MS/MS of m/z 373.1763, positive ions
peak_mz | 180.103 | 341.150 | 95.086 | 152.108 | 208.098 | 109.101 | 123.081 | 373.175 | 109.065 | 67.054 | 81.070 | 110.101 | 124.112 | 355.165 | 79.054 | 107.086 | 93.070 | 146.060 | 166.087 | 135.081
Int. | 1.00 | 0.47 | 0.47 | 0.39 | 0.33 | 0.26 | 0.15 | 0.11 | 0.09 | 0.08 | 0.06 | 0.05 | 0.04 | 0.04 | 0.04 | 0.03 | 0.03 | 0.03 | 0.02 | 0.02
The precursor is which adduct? [M+H]+. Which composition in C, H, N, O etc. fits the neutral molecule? C20H24N2O5. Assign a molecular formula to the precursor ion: C20H25N2O5+. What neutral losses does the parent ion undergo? CH4O (methanol) to 341.150. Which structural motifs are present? ester, amide, imide, methoxy, benzene ring. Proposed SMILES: COC(=O)c1ccc(C)c(NC(=O)CN2C(=O)CC3(CCCCC3)C2=O)c1. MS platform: Bruker timsTOF Pro 2. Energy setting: stepped 20/40/60 eV. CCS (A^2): 191.2.
